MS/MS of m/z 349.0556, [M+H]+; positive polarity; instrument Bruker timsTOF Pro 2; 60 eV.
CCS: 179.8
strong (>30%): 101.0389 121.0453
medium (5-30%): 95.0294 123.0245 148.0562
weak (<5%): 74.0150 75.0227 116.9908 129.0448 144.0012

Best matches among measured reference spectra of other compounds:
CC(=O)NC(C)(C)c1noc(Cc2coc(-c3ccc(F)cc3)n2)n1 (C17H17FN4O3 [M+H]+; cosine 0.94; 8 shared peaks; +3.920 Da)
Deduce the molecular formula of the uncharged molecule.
C17H11ClF2N2O2
Elemental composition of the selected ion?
C17H12ClF2N2O2+
Identify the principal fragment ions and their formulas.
148.0562 C9H7FN+; 123.0245 C7H4FO+; 95.0294 C6H4F+; 75.0227 C6H3+
Unsaturation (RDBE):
12
Substructures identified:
amide; benzene ring; aryl fluoride; aryl chloride
What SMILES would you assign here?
O=C(Cc1coc(-c2ccc(F)cc2)n1)Nc1cc(F)ccc1Cl
